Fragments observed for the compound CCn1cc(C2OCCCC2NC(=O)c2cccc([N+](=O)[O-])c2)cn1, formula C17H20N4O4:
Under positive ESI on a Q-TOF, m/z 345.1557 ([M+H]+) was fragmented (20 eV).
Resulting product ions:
#Product m/z;abundance;ion
179.119;1000;C10H15N2O+
249.088;154;C12H13N2O4+
345.157;101;C17H21N4O4+
CCS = 185.2
